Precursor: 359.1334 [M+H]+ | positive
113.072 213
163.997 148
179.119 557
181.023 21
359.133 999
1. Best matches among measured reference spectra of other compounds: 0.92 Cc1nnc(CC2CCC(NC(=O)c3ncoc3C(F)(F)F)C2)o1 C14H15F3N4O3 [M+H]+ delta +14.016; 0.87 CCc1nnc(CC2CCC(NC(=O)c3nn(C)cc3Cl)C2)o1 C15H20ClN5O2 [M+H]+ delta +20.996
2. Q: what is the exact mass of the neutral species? 358.1253
3. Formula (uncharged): C15H17F3N4O3
4. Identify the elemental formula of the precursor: C15H18F3N4O3+
5. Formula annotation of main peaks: 163.997 C5HF3NO2+, 113.072 C5H9N2O+
6. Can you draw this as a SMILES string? C(F)(F)(F)c1ocnc1C(=O)NC1CCC(Cc2nnc(CC)o2)C1
7. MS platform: Bruker timsTOF Pro 2
8. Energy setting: stepped 20/40/60 eV
9. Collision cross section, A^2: 175.2
